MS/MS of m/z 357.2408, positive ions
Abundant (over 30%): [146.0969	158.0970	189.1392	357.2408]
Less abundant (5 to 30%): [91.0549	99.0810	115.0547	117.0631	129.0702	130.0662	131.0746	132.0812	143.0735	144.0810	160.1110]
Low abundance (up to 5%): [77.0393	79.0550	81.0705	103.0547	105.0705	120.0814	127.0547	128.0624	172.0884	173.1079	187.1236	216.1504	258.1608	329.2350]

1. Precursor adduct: [M+H]+
2. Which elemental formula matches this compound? C19H28N6O
3. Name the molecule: 1-methyl-N-({1-[(oxan-4-yl)methyl]-1H-1,2,3,4-tetrazol-5-yl}methyl)-2-phenylpyrrolidin-3-amine
4. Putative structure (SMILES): c1cccc(C2C(NCc3nnnn3CC3CCOCC3)CCN2C)c1
5. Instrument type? Bruker timsTOF Pro 2
6. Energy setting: 20/40/60 eV combined
7. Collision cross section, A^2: 190.6
